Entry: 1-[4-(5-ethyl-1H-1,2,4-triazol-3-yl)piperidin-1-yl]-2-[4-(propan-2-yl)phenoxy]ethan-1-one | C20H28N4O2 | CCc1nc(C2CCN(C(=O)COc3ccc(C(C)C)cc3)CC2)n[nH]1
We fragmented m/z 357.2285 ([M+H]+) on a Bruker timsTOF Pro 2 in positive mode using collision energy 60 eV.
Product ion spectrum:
179.130	21 (C9H15N4+)
150.103	22 (C8H12N3+)
138.103	9 (C7H12N3+)
124.087	100 (C6H10N3+)
98.072	14 (C4H8N3+)
96.081	9 (C6H10N+)
91.055	19 (C7H7+)
82.066	9 (C5H8N+)
